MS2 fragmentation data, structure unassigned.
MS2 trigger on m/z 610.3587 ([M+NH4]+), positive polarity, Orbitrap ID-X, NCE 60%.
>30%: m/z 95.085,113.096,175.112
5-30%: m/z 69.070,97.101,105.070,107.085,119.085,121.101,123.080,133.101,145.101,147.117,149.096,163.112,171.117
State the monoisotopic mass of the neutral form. 592.3247
Can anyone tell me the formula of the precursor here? C32H52NO10+
Assigned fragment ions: 175.112 C12H15O+, 133.101 C10H13+, 119.085 C9H11+, 113.096 C7H13O+, 107.085 C8H11+, 105.070 C8H9+, 95.085 C7H11+, 69.070 C5H9+
m/z 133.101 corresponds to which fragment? C10H13+
Name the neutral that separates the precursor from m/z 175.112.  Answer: C20H37NO9
Characteristic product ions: 69.070 = prenyl cation
Molecular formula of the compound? C32H48O10
DBE: 9
Chemical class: Lipids and lipid-like molecules > Prenol lipids > Triterpenoids
Natural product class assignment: Terpenoids; Triterpenoids; Cucurbitane triterpenoids
Identify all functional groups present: carboxylic acid; ester; ketone; alcohol
Structure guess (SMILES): CC(=O)OC(C)(C)CCC(=O)C(C)(O)C1C(O)CC2(C)C3CC=C(C(C)(C)C(=O)O)C(CC(=O)O)C3(C)C(=O)CC12C
